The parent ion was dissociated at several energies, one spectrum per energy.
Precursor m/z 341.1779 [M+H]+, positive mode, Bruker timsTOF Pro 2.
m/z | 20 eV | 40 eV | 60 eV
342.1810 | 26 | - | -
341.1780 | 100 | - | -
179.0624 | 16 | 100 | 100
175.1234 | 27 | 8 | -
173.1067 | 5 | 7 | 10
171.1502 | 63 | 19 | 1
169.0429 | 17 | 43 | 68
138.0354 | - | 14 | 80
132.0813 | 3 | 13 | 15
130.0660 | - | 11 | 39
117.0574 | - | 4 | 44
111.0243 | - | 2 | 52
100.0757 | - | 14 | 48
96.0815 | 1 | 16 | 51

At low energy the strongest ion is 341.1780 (C19H22FN4O+), but at high energy 179.0624 (C9H8FN2O+) outgrows it.
formula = C19H21FN4O
smiles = CN(CC1CCN(C)C1c1cccnc1)c1nc2cc(F)ccc2o1
